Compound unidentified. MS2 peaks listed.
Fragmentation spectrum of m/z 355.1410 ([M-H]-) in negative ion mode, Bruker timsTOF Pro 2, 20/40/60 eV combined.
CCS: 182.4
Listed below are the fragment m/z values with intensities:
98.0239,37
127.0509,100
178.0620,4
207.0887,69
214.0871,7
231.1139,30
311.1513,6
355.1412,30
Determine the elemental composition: C18H20N4O4. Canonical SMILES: O=C(O)Cn1ccc(NC(=O)C2CC(=O)N(CCc3ccccc3)C2)n1.
